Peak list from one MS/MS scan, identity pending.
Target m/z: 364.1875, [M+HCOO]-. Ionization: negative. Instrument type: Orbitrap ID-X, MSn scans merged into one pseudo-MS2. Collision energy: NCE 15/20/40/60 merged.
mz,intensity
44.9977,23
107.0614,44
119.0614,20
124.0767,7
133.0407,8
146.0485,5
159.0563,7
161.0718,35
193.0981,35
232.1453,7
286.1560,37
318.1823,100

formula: C17H25N3O3
smiles: COC(C)C(=O)Nc1cccc(NC(=O)CCC2CCNC2)c1
